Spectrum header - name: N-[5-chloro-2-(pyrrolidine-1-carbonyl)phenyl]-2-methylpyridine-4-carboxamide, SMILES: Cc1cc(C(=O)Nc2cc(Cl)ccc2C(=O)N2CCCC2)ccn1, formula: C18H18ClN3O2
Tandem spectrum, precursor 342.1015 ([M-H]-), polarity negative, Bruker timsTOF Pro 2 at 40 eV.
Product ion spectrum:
+++, 30-100% | 92.0511 [C6H6N-] / 342.1031 [C18H17ClN3O2-]
++, 5-30% | 213.0670 [C12H9N2O2-] / 249.0445 [C12H10ClN2O2-]
+, 0-5% | 136.0391 / 151.9911 [C7H3ClNO-] / 209.0723 [C13H9N2O-] / 245.0496 [C13H10ClN2O-]
Ion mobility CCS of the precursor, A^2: 181.2
